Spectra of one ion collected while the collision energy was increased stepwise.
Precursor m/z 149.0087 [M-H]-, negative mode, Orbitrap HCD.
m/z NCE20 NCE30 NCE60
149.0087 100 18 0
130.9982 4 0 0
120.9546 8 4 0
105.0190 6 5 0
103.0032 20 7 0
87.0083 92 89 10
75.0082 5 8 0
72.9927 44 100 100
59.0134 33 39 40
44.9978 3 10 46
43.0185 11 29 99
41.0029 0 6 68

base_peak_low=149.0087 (C4H5O6-); base_peak_high=72.9927 (C2HO3-)
Formula	C4H6O6
Np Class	Fatty acids / Fatty Acids and Conjugates
Smiles	O=C(O)C(O)C(O)C(=O)O
Name	Tartaric acid
